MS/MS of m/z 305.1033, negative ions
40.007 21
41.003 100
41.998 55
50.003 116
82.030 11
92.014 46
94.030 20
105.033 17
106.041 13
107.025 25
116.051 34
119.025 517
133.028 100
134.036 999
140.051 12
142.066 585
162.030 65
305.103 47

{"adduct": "[M-H]-", "formula": "C17H14N4O2", "groups": "benzene ring, pyridine, indole", "name": "5-{5-[2-(1H-INDOL-3-YL)ETHYL]-1,2,4-OXADIAZOL-3-YL}-1,2-DIHYDROPYRIDIN-2-ONE", "smiles": "C(Cc1nc(-c2ccc(=O)[nH]c2)no1)c1c[nH]c2ccccc12", "instrument": "Orbitrap ID-X, MSn scans merged into one pseudo-MS2", "collision_energy": "stepped or merged NCE 20/30/40/60"}
